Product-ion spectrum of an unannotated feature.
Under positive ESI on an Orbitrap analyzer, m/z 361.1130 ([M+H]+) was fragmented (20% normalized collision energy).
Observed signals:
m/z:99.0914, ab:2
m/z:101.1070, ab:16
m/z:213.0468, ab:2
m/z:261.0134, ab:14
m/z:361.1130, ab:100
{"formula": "C19H21ClN2OS", "smiles": "CN1CCN(C2Cc3ccccc3[S+]([O-])c3ccc(Cl)cc32)CC1"}
